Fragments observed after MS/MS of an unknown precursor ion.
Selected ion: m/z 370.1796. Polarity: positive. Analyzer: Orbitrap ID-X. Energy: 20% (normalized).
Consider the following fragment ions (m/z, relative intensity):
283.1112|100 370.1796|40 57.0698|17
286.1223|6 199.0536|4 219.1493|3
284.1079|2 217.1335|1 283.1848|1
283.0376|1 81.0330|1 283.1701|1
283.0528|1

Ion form [M+H]+; neutral M computed as 370.1796 - 1.0073 = 369.1723.
Note: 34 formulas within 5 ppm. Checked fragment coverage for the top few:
C17H27N3O4S +0.3 ppm, 99%
C15H21F2N7O2 -0.4 ppm, 99%
C11H28N7O3PS +3.1 ppm, 97%
Although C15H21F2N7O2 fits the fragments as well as C17H27N3O4S does, the formula is C17H27N3O4S (+0.3 ppm, RDBE 6).
Main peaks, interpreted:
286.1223 C12H20N3O3S+, loss of C5H8O
283.1112 C13H19N2O3S+, loss of morpholine (C4H9NO)
219.1493 C13H19N2O+, loss of C4H9NO3S
199.0536 C8H11N2O2S+, loss of C9H17NO2
57.0698 C4H9+, loss of C13H19N3O4S; butyl cation
Substructures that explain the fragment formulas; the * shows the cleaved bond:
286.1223 *N(CCS(=O)(=O)N1CCOCC1)Cc1ccccn1
283.1112 *S(=O)(=O)CCN(Cc1ccccn1)C(=O)C(C)(C)C
219.1493 *CCN(Cc1ccccn1)C(=O)C(C)(C)C
199.0536 *N(CCS(*)(=O)=O)Cc1ccccn1
Identified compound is 2,2-dimethyl-N-[2-(4-morpholinylsulfonyl)ethyl]-N-(2-pyridinylmethyl)propanamide; C17H27N3O4S; CC(C)(C)C(=O)N(CCS(=O)(=O)N1CCOCC1)Cc1ccccn1
